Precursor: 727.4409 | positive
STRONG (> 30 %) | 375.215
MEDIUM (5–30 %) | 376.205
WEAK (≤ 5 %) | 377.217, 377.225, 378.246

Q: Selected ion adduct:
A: [2M+Na]+
Q: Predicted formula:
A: C21H28N4O
Q: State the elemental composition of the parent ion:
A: C42H56N8NaO2+
Q: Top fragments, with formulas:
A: 375.215 C21H28N4NaO+
Q: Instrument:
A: Bruker timsTOF Pro 2
Q: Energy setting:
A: 20 eV
Q: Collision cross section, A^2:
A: 265.1
